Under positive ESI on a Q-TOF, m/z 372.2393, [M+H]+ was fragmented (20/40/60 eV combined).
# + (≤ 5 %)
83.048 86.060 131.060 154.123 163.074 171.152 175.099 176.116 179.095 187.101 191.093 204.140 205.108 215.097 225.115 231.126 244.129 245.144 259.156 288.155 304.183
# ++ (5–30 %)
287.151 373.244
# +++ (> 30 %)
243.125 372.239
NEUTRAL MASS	371.2321
PRECURSOR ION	C20H30N5O2+
FRAGMENTS	287.151 C15H19N4O2+; 205.108 C10H13N4O+; 86.060 C4H8NO+
FORMULA	C20H29N5O2
SMILES	CCn1c(C)cc(C(=O)N2CCCN(Cc3noc(C4CC4)n3)CC2)c1C
